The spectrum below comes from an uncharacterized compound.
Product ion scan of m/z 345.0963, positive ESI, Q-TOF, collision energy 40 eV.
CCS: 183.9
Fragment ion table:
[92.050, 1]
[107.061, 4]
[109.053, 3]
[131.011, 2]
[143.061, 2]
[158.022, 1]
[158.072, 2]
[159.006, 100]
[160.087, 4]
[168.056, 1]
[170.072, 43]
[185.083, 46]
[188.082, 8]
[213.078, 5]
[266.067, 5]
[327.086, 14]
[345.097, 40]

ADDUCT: [M+H]+
FRAGMENTS: 327.086 C17H10F3N4+; 170.072 C10H8N3+; 159.006 C7H2F3O+
FORMULA: C17H11F3N4O
SMILES: O=C(Nc1ccc(Nc2ncccn2)cc1)c1c(F)cc(F)cc1F
NAME: 2,4,6-trifluoro-N-{4-[(pyrimidin-2-yl)amino]phenyl}benzamide
